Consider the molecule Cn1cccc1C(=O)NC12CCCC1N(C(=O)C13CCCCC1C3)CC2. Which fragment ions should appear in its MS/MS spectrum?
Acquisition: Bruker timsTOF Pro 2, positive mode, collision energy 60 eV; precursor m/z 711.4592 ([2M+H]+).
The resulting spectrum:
95.0868 16 C7H11+
108.0458 6 C6H6NO+
110.0977 6 C7H12N+
123.0811 44 C8H11O+
140.1074 9 C8H14NO+
217.1345 5 C13H17N2O+
232.1707 6 C15H22NO+
260.1396 4 C14H18N3O2+
275.1755 6 C16H23N2O2+
356.2331 100 C21H30N3O2+
